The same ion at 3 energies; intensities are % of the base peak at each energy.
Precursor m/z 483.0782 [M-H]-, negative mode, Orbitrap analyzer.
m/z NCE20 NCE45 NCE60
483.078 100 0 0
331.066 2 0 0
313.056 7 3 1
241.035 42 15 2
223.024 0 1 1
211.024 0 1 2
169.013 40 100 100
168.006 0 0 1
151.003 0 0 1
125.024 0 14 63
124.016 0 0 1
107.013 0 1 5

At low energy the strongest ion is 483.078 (C20H19O14-), but at high energy 169.013 (C7H5O5-) outgrows it.
Fragments: 241.035 C10H9O7-; 169.013 C7H5O5-; 125.024 C6H5O3-
Formula: C20H20O14
Class: Benzenoids / Benzene and substituted derivatives
Np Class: Shikimates and Phenylpropanoids / Phenolic acids (C6-C1) / Gallotannins
Smiles: O=C(OCC1OC(O)C(O)(COC(=O)c2cc(O)c(O)c(O)c2)C1O)c1cc(O)c(O)c(O)c1
Name: Hamamelitannin
